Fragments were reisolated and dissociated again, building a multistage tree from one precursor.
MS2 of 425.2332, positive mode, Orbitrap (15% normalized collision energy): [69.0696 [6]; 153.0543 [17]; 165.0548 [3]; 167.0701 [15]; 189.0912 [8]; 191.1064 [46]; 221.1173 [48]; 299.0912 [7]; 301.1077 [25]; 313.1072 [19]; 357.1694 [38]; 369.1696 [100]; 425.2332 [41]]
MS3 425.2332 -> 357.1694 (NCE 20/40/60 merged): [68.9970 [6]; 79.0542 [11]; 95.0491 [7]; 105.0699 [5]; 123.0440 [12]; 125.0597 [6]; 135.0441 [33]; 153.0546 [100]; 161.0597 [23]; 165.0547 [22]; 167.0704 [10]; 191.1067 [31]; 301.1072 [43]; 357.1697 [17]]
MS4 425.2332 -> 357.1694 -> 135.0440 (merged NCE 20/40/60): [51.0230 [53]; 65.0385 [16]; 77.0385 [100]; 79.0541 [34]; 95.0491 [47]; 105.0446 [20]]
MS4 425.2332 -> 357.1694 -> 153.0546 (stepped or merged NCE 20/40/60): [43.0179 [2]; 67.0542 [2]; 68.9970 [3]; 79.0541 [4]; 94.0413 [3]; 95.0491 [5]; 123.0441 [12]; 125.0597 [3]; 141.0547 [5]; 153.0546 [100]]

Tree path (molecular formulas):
C26H33O5+ -(C5H8)-> C21H25O5+ -(C13H18O3)-> C8H7O2+
C26H33O5+ -(C5H8)-> C21H25O5+ -(C13H16O2)-> C8H9O3+
adduct: [M+H]+
formula: C26H32O5
smiles: COc1c(CC=C(C)C)c(O)cc2c1CC(c1ccc(O)c(CC=C(C)C)c1O)CO2
name: Licoricidin
